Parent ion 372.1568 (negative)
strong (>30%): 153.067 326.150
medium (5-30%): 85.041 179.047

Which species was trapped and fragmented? [M+HCOO]-
Formulas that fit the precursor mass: C18H21N3O3 (+0.9 ppm), C13H24F3N3OS (-1.9 ppm), C13H22ClN7O (+3.5 ppm), C9H26N7O2PS (-6.2 ppm), C18H24ClF2N (+6.3 ppm); 37 CHNOPSFCl formulas within 10 ppm
Q: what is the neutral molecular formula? C18H21N3O3
What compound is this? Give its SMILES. o1cccc1C(=O)NCCNC(=O)NCC1CC1c1ccccc1
Instrument: Bruker timsTOF Pro 2
Which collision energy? stepped 20/40/60 eV
CCS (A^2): 192.1
